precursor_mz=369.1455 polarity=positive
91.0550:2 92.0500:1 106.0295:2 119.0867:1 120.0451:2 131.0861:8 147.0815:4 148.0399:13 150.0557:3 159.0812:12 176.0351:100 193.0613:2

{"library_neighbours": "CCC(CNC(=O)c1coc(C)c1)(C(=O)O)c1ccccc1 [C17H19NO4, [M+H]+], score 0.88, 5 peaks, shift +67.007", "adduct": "[M+H]+", "formula": "C20H20N2O5", "name": "2-[(3-methylphenyl)methyl]-3-[(3-oxo-3,4-dihydro-2H-1,4-benzoxazin-7-yl)formamido]propanoic acid", "smiles": "Cc1cccc(CC(CNC(=O)c2ccc3c(c2)OCC(=O)N3)C(=O)O)c1", "instrument": "Bruker timsTOF Pro 2", "collision_energy": "40 eV", "ccs": "186.2"}
